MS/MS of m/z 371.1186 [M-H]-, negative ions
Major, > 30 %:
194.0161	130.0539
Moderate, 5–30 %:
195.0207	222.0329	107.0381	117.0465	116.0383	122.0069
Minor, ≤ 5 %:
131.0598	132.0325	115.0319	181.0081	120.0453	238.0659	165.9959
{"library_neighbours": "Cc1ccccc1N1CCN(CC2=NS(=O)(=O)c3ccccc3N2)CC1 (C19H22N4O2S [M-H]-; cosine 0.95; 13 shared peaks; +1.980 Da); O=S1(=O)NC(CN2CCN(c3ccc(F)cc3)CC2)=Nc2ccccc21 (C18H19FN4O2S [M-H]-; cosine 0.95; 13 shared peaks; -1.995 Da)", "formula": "C18H20N4O3S", "fragments": "222.0329 C9H8N3O2S-, 194.0161 C8H6N2O2S-, 130.0539 C8H6N2-", "smiles": "c1ccc2c(c1)N=C(CN1CCN(c3ccc(O)cc3)CC1)NS2(=O)=O", "instrument": "Bruker timsTOF Pro 2", "collision_energy": "60 eV", "ccs": "193.6"}
